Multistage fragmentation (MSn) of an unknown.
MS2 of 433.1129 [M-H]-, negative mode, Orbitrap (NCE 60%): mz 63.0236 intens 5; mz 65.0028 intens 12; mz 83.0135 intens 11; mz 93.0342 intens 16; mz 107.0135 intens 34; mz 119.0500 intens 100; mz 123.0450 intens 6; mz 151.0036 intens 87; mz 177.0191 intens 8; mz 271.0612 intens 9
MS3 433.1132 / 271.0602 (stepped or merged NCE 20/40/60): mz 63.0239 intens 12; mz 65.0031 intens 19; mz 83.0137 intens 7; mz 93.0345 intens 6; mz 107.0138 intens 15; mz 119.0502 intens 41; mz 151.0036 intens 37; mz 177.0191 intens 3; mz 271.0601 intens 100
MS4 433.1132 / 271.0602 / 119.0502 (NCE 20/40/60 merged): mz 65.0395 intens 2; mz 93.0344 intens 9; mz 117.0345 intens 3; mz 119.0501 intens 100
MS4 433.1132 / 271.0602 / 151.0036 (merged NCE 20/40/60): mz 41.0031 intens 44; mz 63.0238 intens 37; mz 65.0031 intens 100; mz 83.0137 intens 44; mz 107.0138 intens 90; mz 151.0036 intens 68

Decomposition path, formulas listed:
C21H21O10-, minus C6H10O5 gives C15H11O5-, minus C7H4O4 gives C8H7O-
C21H21O10-, minus C6H10O5 gives C15H11O5-, minus C8H8O gives C7H3O4-
FORMULA	C21H22O10
CLASS	Flavonoids / Flavonoid glycosides
NP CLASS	Shikimates and Phenylpropanoids > Flavonoids
SMILES	O=C1CC(c2ccc(O)cc2)Oc2cc(OC3OC(CO)C(O)C(O)C3O)cc(O)c21
NAME	Prunin
REPORTED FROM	Prunus avium, Prunus davidiana, Prunus persica, among others
